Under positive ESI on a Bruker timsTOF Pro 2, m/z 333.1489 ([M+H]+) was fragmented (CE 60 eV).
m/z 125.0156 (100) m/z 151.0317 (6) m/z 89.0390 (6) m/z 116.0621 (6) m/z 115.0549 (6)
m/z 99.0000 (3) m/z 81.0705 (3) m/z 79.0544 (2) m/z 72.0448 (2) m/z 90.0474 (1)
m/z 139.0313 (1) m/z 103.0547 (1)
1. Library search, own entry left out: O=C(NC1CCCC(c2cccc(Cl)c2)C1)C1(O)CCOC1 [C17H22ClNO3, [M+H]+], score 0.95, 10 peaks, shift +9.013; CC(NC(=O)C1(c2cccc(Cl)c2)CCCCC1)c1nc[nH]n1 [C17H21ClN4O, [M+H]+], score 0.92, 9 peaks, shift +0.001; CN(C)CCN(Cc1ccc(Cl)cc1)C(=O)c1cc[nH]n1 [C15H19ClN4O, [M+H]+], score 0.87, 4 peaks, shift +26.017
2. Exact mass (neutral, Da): 332.1404
3. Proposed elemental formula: C17H21ClN4O
4. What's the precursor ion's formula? C17H22ClN4O+
5. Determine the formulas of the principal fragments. 151.0317 C9H8Cl+, 125.0156 C7H6Cl+, 116.0621 C9H8+, 115.0549 C9H7+, 89.0390 C7H5+
6. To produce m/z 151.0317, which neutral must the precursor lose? C8H14N4O
7. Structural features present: amide; benzene ring; aryl chloride
8. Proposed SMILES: O=C(CCn1cncn1)NCC1(c2cccc(Cl)c2)CCCC1
